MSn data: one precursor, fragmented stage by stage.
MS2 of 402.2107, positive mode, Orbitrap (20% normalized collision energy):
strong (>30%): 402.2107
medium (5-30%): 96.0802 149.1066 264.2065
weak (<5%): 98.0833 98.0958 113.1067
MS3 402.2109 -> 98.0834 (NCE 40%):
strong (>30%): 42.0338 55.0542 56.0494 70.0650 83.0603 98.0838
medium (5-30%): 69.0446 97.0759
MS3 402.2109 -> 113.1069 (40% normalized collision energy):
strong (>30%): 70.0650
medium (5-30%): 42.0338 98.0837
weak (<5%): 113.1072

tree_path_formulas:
C18H27F3N5O2+ -(C13H17F3N3O2)-> C5H10N2+
C18H27F3N5O2+ -(C12H14F3N3O2)-> C6H13N2+
ADDUCT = [M+H]+
FORMULA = C18H26F3N5O2
SMILES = CN1CCN(CC#CCOC2CCN(Cc3nnc(C(F)(F)F)o3)CC2)CC1
